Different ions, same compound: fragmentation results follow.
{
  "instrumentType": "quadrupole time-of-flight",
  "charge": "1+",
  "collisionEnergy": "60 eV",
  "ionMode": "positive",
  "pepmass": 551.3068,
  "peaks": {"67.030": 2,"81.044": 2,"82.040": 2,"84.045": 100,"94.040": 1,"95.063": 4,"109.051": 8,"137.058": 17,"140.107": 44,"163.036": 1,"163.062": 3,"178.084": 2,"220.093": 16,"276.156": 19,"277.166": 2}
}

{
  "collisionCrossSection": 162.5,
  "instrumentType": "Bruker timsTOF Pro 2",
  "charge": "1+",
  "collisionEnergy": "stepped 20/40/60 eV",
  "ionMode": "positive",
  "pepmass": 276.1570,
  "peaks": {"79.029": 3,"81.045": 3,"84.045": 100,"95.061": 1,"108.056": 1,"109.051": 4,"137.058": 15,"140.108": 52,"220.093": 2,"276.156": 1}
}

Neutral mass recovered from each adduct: 275.1498 from 551.3068 as [2M+H]+; 275.1497 from 276.1570 as [M+H]+.
{"formula": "C12H17N7O", "fragments": "from the [2M+H]+ precursor, 276.156 C12H18N7O+; 220.093 C8H10N7O+; 140.107 C8H14NO+; 137.058 C4H5N6+; 84.045 C4H6NO+", "smiles": "C1(Nc2ccc3nnnn3n2)CC(=O)N(C(C)(C)C)C1"}
